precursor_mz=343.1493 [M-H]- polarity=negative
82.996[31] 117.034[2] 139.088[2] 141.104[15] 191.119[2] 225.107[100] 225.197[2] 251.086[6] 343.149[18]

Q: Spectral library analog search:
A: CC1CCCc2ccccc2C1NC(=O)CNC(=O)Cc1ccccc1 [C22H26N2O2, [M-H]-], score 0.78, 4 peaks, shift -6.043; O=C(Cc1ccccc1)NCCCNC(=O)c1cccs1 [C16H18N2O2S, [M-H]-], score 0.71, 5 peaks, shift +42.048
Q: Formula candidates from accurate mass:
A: C12H24N8S2 (+0.1 ppm), C19H24N2O2S (+2.1 ppm), C18H29ClO2S (-3.2 ppm), C9H22F2N8O2S (+3.3 ppm), C15H20N8S (+9.9 ppm); 65 CHNOPSFCl formulas within 10 ppm
Q: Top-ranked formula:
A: C19H24N2O2S
Q: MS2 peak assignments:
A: 251.086 C12H15N2O2S-; 225.107 C11H17N2OS-; 141.104 C7H13N2O-; 82.996 C4H3S-
Q: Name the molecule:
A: N-[3-methyl-1-(thiophen-2-yl)butyl]-2-(2-phenylacetamido)acetamide
Q: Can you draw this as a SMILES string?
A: CC(C)CC(NC(=O)CNC(=O)Cc1ccccc1)c1cccs1
Q: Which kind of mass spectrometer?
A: Bruker timsTOF Pro 2
Q: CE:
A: stepped 20/40/60 eV
Q: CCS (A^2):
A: 187.3
